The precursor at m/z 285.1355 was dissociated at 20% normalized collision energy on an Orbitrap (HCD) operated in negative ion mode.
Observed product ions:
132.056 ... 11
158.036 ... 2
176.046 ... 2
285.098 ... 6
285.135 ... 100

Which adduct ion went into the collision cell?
[M-H]-
Which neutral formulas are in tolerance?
C15H18N4O2 (-0.7 ppm), C12H22ClF3N2 (+1.5 ppm), C7H20ClFN8O (-1.7 ppm), C8H18N10S (-3.1 ppm); 14 CHNOPSFCl formulas within 5 ppm
Write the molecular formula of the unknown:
C15H18N4O2
Major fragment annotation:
132.056 C7H6N3-
SMILES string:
CC1(C)OCC2CC21NC(=O)c1cnn2ccc(N)cc12
